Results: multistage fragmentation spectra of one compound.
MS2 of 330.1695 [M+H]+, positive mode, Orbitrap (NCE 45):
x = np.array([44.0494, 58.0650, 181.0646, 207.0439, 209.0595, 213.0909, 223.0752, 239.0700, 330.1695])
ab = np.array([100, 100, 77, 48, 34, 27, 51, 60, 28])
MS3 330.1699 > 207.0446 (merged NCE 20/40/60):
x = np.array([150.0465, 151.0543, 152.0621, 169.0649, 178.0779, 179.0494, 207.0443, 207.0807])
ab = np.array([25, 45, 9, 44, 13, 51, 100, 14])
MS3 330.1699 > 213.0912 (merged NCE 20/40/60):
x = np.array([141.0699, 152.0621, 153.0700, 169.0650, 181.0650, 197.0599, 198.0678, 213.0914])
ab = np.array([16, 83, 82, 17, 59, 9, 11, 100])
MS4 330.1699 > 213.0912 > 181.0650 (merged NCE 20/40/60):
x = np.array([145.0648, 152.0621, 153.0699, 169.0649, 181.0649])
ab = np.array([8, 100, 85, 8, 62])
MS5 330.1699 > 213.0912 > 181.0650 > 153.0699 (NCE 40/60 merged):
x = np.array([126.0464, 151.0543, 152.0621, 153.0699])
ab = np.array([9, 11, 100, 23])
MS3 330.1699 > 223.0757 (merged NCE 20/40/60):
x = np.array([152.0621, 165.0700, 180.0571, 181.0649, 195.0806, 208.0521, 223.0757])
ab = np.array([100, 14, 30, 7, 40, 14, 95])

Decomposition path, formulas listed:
C19H24NO4+ -(C5H17NO2)-> C14H7O2+
C19H24NO4+ -(C5H11NO2)-> C14H13O2+ -(CH4O)-> C13H9O+ -(CO)-> C12H9+
C19H24NO4+ -(C4H13NO2)-> C15H11O2+
What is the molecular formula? C19H23NO4
Ontology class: Alkaloids and derivatives / Morphinans
Annotated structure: c1(OC)ccc2c(c1O)C13CCN(C)C(C2)C1C=C(OC)C(=O)C3
Name: Sinomenine
Q: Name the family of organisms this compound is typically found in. Menispermaceae
